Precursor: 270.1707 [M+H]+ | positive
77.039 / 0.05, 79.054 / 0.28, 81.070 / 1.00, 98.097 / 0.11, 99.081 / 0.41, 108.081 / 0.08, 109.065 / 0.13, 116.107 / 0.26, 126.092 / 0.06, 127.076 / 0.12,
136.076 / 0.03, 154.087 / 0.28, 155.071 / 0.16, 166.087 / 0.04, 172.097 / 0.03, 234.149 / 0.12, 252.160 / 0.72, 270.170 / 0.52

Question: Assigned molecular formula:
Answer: C14H23NO4
Question: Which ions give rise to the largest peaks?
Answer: 252.160 C14H22NO3+; 154.087 C8H12NO2+; 99.081 C6H11O+; 81.070 C6H9+; 79.054 C6H7+
Question: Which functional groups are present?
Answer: carboxylic acid; amide
Question: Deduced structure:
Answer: CC1(CNC(=O)C2CCCC(C(=O)O)C2)CCCO1
Question: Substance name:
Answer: 3-{[(2-methyloxolan-2-yl)methyl]carbamoyl}cyclohexane-1-carboxylic acid
Question: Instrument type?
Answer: Bruker timsTOF Pro 2
Question: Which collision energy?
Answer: 20/40/60 eV combined
Question: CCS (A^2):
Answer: 159.7
